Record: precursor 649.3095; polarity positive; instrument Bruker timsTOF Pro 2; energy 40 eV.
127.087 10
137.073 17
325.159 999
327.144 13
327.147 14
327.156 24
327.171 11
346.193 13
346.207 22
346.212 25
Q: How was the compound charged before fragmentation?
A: [2M+H]+
Q: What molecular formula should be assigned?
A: C16H24N2O3S
Q: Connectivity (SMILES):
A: CS(=O)(=O)c1cccc(OCCN2CCCC3CNCC32)c1
